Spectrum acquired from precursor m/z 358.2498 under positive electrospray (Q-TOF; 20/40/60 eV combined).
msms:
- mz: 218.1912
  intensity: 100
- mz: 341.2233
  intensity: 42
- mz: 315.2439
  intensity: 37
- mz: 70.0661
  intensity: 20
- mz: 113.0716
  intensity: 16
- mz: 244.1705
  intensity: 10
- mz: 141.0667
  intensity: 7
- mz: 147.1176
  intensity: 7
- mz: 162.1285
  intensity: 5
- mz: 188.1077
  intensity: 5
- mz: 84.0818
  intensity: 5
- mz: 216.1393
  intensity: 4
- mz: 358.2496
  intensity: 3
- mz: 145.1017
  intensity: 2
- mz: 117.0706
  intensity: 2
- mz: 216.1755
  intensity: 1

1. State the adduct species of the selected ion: [M+H]+
2. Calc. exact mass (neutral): 357.2416
3. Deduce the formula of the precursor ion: C21H32N3O2+
4. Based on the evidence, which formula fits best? C21H31N3O2
5. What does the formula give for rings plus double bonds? 8
6. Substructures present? amide; urea; benzene ring; piperidine; pyrrolidine
7. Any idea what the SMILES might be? CC(C)(C)c1ccc(C2CCN(C(=O)C3CCCN3C(N)=O)CC2)cc1
